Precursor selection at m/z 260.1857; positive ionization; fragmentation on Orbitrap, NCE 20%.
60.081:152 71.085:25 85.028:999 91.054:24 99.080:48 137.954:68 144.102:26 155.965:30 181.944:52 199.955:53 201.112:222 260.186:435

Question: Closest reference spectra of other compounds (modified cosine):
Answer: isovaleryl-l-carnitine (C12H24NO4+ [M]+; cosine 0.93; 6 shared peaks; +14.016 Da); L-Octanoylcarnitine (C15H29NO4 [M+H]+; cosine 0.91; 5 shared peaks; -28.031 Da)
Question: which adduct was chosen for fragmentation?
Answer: [M]+
Question: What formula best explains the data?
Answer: C13H26NO4+
Question: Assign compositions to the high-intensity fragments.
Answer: 201.112 C10H17O4+; 99.080 C6H11O+; 85.028 C4H5O2+; 60.081 C3H10N+
Question: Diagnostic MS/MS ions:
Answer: 85.028 = acylcarnitine marker, 60.081 = protonated trimethylamine
Question: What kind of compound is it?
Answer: Fatty acid esters
Question: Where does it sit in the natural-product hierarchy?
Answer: Fatty acids > Fatty esters > Fatty acyl carnitines
Question: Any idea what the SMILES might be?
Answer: O(C(=O)CCCCC)C(CC(=O)O)C[N+](C)(C)C
Question: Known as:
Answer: (R)-3-CARBOXY-2-(HEXANOYLOXY)-N,N,N-TRIMETHYLPROPAN-1-AMINIUM
